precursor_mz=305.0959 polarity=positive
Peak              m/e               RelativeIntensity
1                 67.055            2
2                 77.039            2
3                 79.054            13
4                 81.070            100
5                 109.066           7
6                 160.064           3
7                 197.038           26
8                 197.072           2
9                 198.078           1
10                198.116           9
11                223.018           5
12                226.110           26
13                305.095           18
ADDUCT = [M+H-H2O]+
CANDIDATE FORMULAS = C15H15F5O2 (-0.1 ppm), C15H18N2O4S (+1.4 ppm), C11H17F2N4O3P (-4.5 ppm); 68 CHNOPSFCl formulas within 10 ppm
FORMULA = C15H18N2O4S
GROUPS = sulfone; alcohol; benzene ring
SMILES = CS(=O)(=O)c1ccc(-c2noc(CC3(O)CCCC3)n2)cc1
INSTRUMENT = Bruker timsTOF Pro 2
COLLISION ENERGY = 20 eV
CCS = 178.2
